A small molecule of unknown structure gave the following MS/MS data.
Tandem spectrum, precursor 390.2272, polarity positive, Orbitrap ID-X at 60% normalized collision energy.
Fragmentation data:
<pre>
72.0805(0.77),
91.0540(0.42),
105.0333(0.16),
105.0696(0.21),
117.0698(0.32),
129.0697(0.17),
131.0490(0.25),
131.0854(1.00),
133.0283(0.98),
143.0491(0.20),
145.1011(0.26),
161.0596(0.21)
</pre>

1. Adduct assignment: [M+H-H2O]+
2. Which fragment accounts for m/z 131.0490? C9H7O+
3. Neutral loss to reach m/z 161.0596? C12H23NO3
4. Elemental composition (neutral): C22H33NO6
5. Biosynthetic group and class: Terpenoids > Sesquiterpenoids > Drimane sesquiterpenoids
6. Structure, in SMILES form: CC(=O)NC(C(=O)OC1CCC(C)(C)C2CC=C3C(=O)OCC3(O)C12C)C(C)C
7. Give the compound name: Berkedrimane B
